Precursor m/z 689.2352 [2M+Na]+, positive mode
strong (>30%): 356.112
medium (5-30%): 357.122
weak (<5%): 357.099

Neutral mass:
333.1226
Which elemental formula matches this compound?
C18H15N5O2
Which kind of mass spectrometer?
Bruker timsTOF Pro 2
Which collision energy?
20 eV
CCS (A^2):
259.7
